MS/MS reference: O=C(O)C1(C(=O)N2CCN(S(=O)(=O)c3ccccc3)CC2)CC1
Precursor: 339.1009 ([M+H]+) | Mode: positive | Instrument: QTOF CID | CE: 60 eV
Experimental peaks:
- tall: 77.0386 [C6H5+]; 85.0759 [C4H9N2+]; 95.0127 [C5H3O2+]
- medium: 83.0596 [C4H7N2+]; 96.0807 [C6H10N+]; 113.0239 [C5H5O3+]; 124.0759 [C7H10NO+]; 152.0715 [C8H10NO2+]
CCS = 173.0
